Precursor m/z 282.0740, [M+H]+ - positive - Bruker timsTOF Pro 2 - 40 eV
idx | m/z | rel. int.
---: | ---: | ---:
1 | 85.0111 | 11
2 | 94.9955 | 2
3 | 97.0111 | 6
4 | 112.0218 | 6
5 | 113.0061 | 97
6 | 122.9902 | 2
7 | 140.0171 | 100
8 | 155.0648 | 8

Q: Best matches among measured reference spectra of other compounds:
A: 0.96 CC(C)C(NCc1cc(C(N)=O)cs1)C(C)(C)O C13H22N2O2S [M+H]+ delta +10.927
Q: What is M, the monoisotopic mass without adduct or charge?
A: 281.0657
Q: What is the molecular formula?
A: C12H15N3OS2
Q: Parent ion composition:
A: C12H16N3OS2+
Q: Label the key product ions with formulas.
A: 155.0648 C7H11N2S+; 140.0171 C6H6NOS+; 113.0061 C5H5OS+; 112.0218 C5H6NS+; 97.0111 C5H5S+; 85.0111 C4H5S+
Q: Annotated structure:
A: CC(C)c1cnc(NCc2cc(C(N)=O)cs2)s1
